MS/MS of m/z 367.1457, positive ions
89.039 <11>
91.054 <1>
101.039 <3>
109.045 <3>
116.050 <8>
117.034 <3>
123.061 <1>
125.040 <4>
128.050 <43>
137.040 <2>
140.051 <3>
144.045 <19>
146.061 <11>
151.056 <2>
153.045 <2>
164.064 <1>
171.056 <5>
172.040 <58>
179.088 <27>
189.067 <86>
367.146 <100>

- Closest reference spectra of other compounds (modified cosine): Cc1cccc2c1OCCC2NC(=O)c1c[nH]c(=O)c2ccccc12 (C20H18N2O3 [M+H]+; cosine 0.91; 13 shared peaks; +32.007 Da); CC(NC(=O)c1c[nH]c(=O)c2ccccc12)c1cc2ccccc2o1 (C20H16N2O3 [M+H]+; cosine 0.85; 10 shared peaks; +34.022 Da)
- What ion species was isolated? [M+H]+
- Based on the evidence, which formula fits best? C21H19FN2O3
- Do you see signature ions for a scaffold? 109.045 = fluorobenzyl
- Assigned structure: c1(=O)[nH]cc(C(=O)NC2CC(C)(C)Oc3cc(F)ccc32)c2ccccc12
- Instrument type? Bruker timsTOF Pro 2
- Energy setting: 20/40/60 eV combined
- CCS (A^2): 195.1
